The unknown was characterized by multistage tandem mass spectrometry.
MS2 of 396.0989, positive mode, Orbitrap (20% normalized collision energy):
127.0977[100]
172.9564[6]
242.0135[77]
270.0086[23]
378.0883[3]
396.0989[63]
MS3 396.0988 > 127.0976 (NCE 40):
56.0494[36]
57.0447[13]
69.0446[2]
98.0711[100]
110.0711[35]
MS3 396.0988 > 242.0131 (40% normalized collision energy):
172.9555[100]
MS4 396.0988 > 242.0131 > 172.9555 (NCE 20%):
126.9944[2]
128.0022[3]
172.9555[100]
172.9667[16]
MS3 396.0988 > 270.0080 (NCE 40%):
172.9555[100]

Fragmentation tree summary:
C17H20Cl2N5O2+ -(C12H9Cl2NO2)-> C5H11N4+
C17H20Cl2N5O2+ -(C6H10N4O)-> C11H10Cl2NO+ -(C4H7N)-> C7H3Cl2O+
C17H20Cl2N5O2+ -(C5H10N4)-> C12H10Cl2NO2+
Determine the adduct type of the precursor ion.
[M+H]+
Formula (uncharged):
C17H19Cl2N5O2
Proposed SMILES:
Cn1c(C)nnc1CNC(=O)C1CCCN1C(=O)c1cc(Cl)ccc1Cl
Which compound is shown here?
1-(2,5-dichlorobenzoyl)-N-[(4,5-dimethyl-4H-1,2,4-triazol-3-yl)methyl]pyrrolidine-2-carboxamide
